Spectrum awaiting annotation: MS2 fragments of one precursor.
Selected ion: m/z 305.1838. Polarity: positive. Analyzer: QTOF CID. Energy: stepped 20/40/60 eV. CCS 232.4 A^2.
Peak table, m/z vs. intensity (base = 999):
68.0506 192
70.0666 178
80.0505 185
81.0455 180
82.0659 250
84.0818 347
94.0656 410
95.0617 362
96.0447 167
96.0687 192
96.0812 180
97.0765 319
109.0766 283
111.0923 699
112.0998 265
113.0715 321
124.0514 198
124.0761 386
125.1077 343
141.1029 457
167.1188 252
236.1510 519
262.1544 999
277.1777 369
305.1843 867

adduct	[M+H]+
formula	C13H20N8O
name	1-[(3R,4S)-3-(dimethylamino)-4-(1H-1,2,3-triazol-1-yl)pyrrolidin-1-yl]-3-(1H-1,2,3-triazol-1-yl)propan-1-one
smiles	CN(C)C1CN(C(=O)CCn2ccnn2)CC1n1ccnn1
